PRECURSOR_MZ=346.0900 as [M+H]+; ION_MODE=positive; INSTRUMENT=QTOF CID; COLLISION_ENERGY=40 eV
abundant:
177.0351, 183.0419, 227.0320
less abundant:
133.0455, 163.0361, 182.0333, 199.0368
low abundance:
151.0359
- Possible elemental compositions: C7H16ClF4N5O4 (+0.1 ppm), C15H14F3NO5 (+0.9 ppm), C15H20ClNO4S (+7.4 ppm), C10H12F5N5O3 (-9.6 ppm); 89 CHNOPSFCl formulas within 10 ppm
- Neutral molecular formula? C15H14F3NO5
- What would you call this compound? methyl 3-hydroxy-2-{[2-(trifluoromethyl)-2H-chromen-3-yl]formamido}propanoate
- SMILES: COC(=O)C(CO)NC(=O)C1=Cc2ccccc2OC1C(F)(F)F
